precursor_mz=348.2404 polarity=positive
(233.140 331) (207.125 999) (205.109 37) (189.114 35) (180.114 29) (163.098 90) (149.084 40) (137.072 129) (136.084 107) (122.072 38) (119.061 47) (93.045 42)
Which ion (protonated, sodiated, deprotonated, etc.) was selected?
[M+H]+
What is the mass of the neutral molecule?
347.2321
Top-ranked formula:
C18H29N5O2
Fragmentation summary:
233.140 C12H17N4O+; 207.125 C10H15N4O+; 205.109 C10H13N4O+; 189.114 C10H13N4+; 163.098 C8H11N4+; 122.072 C6H8N3+; 119.061 C7H7N2+
Which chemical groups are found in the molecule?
tertiary amine, piperazine, morpholine, pyrimidine
Structure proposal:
C1CN(c2cc(N3CCN(CCC4CCCO4)CC3)ncn2)CCO1
Instrument:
Bruker timsTOF Pro 2
Energy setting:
60 eV
Collision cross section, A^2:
193.3
